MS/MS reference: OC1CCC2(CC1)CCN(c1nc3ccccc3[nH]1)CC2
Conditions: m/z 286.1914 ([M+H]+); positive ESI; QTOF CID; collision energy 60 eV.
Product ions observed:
over 30%: 146.072
5 to 30%: 77.039 79.054 91.054 92.051 118.053 119.061 129.045 133.064 134.072 286.191
